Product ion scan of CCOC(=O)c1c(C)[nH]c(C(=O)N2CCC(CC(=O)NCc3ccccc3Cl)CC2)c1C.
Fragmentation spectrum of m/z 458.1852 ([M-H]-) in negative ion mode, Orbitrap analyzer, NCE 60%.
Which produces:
**S > 30 %** 209.0920 [C10H13N2O3-] / 166.0865 [C9H12NO2-] / 137.0713 [C7H9N2O-]
**M 5–30 %** 317.1493 [C17H21N2O4-] / 316.1655 [C17H22N3O3-] / 265.1104 [C14H18ClN2O-] / 235.1077 [C12H15N2O3-] / 191.0816 [C10H11N2O2-] / 181.0610 [C8H9N2O3-] / 138.0552 [C7H8NO2-] / 124.0760 [C7H10NO-] / 94.0656 [C6H8N-] / 41.9980 [CNO-]
**W ≤ 5 %** 221.0932 [C11H13N2O3-] / 192.0114 / 163.0865 [C9H11N2O-]
